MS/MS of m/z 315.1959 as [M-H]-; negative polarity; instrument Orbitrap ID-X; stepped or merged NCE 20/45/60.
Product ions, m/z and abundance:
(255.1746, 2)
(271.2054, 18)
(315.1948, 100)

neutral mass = 316.2038
candidate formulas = C15H29ClN4O (+0.6 ppm), C18H30F2S (-1.4 ppm), C20H28O3 (-2.1 ppm), C13H28N6OS (-4.3 ppm); 8 CHNOPSFCl formulas within 5 ppm
formula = C20H28O3
fragments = 271.2054 C19H27O-
class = Diterpenoids
smiles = C=CC1(C)CC2CCC3C(C)(C(=O)O)CCCC3(C)C2=CC1=O
